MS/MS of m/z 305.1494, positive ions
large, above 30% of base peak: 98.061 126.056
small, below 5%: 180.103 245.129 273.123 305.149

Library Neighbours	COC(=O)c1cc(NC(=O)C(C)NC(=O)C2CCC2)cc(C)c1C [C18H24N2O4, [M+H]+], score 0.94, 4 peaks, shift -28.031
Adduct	[M+H]+
Formula	C16H20N2O4
Fragments	245.129 C14H17N2O2+; 126.056 C6H8NO2+; 98.061 C5H8NO+
Rdbe	8
Smiles	COC(=O)C(Cc1ccccc1)NC(=O)CN1CCCC1=O
Name	methyl (2R)-2-[2-(2-oxopyrrolidin-1-yl)acetamido]-3-phenylpropanoate
Instrument	Bruker timsTOF Pro 2
Collision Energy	20 eV
Ccs	169.4
